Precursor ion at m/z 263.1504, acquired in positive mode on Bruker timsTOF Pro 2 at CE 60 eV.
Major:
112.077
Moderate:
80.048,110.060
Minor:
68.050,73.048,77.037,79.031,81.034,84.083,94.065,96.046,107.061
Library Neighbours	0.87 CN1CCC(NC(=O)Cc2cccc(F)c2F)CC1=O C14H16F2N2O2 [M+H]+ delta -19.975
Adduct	[M+H]+
Candidate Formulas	C13H18N4O2 (+0.6 ppm), C13H26OS2 (+2.4 ppm), C10H19FN4O3 (-3.8 ppm), C8H18F4N4O (+5.5 ppm), C11H23N2O3P (-5.7 ppm); 9 CHNOPSFCl formulas within 10 ppm
Formula	C13H18N4O2
Rdbe	7
Smiles	CCc1ncncc1C(=O)NC1CCN(C)C(=O)C1
Name	4-ethyl-N-(1-methyl-2-oxopiperidin-4-yl)pyrimidine-5-carboxamide
